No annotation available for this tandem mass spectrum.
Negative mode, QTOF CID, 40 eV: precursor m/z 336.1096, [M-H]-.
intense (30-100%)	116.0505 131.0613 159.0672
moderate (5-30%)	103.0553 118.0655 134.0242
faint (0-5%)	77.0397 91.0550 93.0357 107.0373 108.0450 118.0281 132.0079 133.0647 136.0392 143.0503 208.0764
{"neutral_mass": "337.1175", "precursor_ion": "C17H14N5O3-", "fragments": "159.0672 C8H7N4-; 136.0392 C7H6NO2-; 134.0242 C7H4NO2-; 132.0079 C7H2NO2-; 118.0655 C8H8N-; 116.0505 C8H6N-; 108.0450 C6H6NO-; 91.0550 C7H7-", "formula": "C17H15N5O3", "rdbe": "13", "groups": "amide, benzene ring", "name": "N-(1,3-dioxaindan-5-yl)-2-[5-(2-methylphenyl)-2H-1,2,3,4-tetrazol-2-yl]acetamide", "smiles": "Cc1ccccc1-c1nnn(CC(=O)Nc2ccc3c(c2)OCO3)n1"}
